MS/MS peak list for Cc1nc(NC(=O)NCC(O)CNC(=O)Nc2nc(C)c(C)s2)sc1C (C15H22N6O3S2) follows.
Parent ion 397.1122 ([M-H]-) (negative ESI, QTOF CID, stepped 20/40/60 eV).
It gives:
225.0816;100 = C9H13N4OS- | 243.0924;64 = C9H15N4O2S- | 141.0305;62 = C5H5N2O3- | 127.0331;62 = C5H7N2S- | 115.0505;46 = C4H7N2O2- | 84.0085;14 = C3H2NO2- | 269.0716;13 = C10H13N4O3S- | 96.0096;6 = C4H2NO2- | 112.0103;5 = C4H4N2S- | 152.0286;4 = C6H6N3S- | 397.1108;3 = C15H21N6O3S2-
CCS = 215.9
